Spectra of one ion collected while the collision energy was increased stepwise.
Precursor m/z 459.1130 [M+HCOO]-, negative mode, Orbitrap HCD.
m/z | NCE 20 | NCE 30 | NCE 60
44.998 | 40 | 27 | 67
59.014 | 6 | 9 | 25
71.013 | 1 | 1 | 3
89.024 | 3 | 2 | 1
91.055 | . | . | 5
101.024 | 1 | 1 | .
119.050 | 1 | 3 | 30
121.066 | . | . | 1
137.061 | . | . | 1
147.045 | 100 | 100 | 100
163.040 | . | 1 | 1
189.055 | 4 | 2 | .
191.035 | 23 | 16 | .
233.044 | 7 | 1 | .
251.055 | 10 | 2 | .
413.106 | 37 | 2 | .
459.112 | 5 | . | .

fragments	413.106 C18H21O11-, 251.055 C12H11O6-, 191.035 C10H7O4-, 147.045 C9H7O2-, 119.050 C8H7O-, 59.014 C2H3O2-, 44.998 CHO2-
formula	C18H22O11
class	Organooxygen compounds / Carbohydrates and carbohydrate conjugates
smiles	CC(=O)OCC1=CC2OC(=O)C3=COC(OC4OC(CO)C(O)C(O)C4O)C1C32
name	Asperuloside
